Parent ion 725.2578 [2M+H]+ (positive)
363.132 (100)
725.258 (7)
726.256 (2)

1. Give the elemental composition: C19H17F3N2O2
2. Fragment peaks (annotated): 363.132 C19H18F3N2O2+
3. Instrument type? Bruker timsTOF Pro 2
4. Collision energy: 20 eV
5. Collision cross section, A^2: 250.7
